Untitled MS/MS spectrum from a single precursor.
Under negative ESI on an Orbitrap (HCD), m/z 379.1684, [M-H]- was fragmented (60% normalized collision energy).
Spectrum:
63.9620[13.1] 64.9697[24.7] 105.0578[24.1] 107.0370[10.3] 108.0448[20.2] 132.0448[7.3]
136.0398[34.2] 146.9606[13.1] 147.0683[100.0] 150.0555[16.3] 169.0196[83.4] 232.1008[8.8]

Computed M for [M-H]-: 379.1684 + 1.0073 = 380.1757
Mass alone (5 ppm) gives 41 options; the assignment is C19H28N2O4S, error -3.4 ppm, RDBE 7.
Candidate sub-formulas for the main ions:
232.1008 C10H18NO3S-, loss of C9H9NO
169.0196 C7H7NO2S-, loss of C12H20NO2
147.0683 C9H9NO-, loss of C10H18NO3S
132.0448 C8H6NO-, loss of C11H21NO3S
105.0578 C7H7N-, loss of C12H20NO4S
64.9697 HO2S-, loss of C19H26N2O2
63.9620 O2S-, loss of C19H27N2O2
Taken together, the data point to CC(=O)Nc1cc(S(=O)(=O)N2CCCC(CC3CCOC3)C2)ccc1C (C19H28N2O4S).
